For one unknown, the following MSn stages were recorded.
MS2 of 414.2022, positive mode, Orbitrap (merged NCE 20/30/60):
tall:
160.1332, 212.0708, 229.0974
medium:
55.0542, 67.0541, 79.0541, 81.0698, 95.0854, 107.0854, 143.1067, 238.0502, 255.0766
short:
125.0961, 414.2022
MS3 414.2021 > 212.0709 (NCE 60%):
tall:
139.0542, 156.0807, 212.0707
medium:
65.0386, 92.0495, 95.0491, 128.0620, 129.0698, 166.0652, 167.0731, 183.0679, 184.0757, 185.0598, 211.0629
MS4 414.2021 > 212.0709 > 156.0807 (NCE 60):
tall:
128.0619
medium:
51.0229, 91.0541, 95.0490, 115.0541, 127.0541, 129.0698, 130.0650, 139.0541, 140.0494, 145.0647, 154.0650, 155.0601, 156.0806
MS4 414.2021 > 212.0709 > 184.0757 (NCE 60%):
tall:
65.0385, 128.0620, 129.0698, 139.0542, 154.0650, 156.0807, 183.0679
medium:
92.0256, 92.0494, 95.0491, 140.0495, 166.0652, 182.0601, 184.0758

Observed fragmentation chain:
C22H28N3O5+ -(C9H18N2O3)-> C13H10NO2+ -(C2O2)-> C11H10N+
C22H28N3O5+ -(C9H18N2O3)-> C13H10NO2+ -(CO)-> C12H10NO+
Q: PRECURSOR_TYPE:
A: [M+H]+
Q: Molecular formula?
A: C22H27N3O5
Q: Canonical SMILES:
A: NC(=O)c1ccccc1Oc1ccc(NC(=O)NC(CCO)C2CCOCC2)cc1
